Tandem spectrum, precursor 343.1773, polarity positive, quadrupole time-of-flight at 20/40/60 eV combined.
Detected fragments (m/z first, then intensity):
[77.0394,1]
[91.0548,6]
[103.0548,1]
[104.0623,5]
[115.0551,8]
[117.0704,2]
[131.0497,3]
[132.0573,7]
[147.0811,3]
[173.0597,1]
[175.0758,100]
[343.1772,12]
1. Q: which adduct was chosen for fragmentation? [M+H]+
2. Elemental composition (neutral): C18H22N4O3
3. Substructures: amide, methoxy, benzene ring, pyrrolidine
4. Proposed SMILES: COc1ccc(C(=O)N2CC(OC)CC2c2ncn[nH]2)cc1C1CC1
